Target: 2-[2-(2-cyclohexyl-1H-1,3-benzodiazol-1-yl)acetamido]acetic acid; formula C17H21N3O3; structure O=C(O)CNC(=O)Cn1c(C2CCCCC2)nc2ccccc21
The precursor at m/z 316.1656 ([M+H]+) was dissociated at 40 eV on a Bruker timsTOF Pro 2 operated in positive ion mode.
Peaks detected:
270.1604 100
316.1659 40
201.1389 37
185.1076 17
213.1389 16
159.0920 13
241.1341 13
146.0842 11
199.1234 8
188.0820 6
172.0996 4
171.0920 4
CCS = 177.3
